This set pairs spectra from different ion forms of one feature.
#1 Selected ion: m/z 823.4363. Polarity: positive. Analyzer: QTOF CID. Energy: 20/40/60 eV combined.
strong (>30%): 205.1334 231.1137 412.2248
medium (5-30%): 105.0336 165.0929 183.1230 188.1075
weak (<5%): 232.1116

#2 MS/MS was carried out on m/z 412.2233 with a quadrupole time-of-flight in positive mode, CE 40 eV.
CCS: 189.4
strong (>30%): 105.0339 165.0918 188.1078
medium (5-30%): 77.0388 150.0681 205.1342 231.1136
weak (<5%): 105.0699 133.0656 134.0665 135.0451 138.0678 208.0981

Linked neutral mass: 411.2145 from 823.4363 as [2M+H]+, 411.2160 from 412.2233 as [M+H]+
Question: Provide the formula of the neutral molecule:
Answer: C23H29N3O4
Question: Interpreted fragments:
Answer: from the [M+H]+ precursor, 231.1136 C13H15N2O2+, 188.1078 C12H14NO+, 165.0918 C10H13O2+, 150.0681 C7H8N3O+, 105.0339 C7H5O+
Question: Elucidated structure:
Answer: COc1ccc(CCNC(=O)NC2CCN(C(=O)c3ccccc3)CC2)cc1OC
